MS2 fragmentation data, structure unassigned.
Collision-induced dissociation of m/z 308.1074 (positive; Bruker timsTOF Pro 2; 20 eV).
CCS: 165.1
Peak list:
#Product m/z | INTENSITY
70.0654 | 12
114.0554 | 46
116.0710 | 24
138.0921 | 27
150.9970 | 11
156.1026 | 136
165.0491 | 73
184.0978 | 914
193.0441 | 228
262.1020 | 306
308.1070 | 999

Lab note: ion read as [M+H]+, so M = 308.1074 - 1.0073 = 307.1001 Da.
10 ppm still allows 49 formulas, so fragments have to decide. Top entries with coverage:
C14H17N3O3S +3.5 ppm, 100%
C8H18N7O2PS +6.8 ppm, 83%
C9H15F2N7OS -8.3 ppm, 88%
Fragment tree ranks C14H17N3O3S first (+3.5 ppm, RDBE 8).
Explained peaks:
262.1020 C13H16N3OS+, loss of formic acid (or H2O + CO) (CH2O2)
193.0441 C9H9N2OS+, loss of C5H9NO2
165.0491 C8H9N2S+, loss of C6H9NO3
156.1026 C8H14NO2+, loss of C6H4N2OS
114.0554 C5H8NO2+, loss of C9H10N2OS
Structural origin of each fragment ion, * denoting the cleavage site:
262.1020 *C1CCCN1CCCc1nc(-c2cccs2)no1
193.0441 *CCCc1nc(-c2cccs2)no1
156.1026 *CCCN1CCCC1C(=O)O
114.0554 *N1CCCC1C(=O)O
The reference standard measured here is (2R)-1-{3-[3-(thiophen-2-yl)-1,2,4-oxadiazol-5-yl]propyl}pyrrolidine-2-carboxylic acid, C14H17N3O3S, c1(-c2cccs2)noc(CCCN2CCCC2C(=O)O)n1.
